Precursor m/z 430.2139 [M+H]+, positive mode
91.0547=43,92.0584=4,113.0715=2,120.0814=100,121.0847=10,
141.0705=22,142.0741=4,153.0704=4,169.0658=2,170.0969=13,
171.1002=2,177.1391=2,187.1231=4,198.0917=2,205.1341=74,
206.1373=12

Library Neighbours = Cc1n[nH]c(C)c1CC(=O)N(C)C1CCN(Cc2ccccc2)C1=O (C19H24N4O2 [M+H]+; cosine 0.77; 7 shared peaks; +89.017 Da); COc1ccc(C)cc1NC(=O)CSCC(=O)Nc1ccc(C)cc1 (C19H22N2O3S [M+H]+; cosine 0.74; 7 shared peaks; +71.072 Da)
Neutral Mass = 429.2052
Formula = C26H27N3O3
Fragments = 205.1341 C12H17N2O+, 170.0969 C12H12N+, 141.0705 C11H9+, 120.0814 C8H10N+, 91.0547 C7H7+
Diagnostic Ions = 91.0547 = benzyl/tropylium
Smiles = CN(C(=O)CNC(=O)Cc1cccc2ccccc12)C1CCN(Cc2ccccc2)C1=O
Name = N-(1-benzyl-2-oxopyrrolidin-3-yl)-N-methyl-2-[2-(naphthalen-1-yl)acetamido]acetamide
Instrument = Bruker timsTOF Pro 2
Collision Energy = 40 eV
Ccs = 203.5
